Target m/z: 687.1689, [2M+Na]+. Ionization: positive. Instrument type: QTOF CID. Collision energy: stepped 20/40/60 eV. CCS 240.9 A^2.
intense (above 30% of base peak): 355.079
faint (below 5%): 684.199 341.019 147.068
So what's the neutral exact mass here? 332.0896
Precursor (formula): C26H24F8N8NaO4+
Top-ranked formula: C13H12F4N4O2
Degrees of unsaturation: 8
List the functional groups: methoxy, urea, benzene ring, pyrazole, trifluoromethyl, aryl fluoride
Putative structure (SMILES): COc1ccc(C(NC(=O)Nc2cc[nH]n2)C(F)(F)F)cc1F
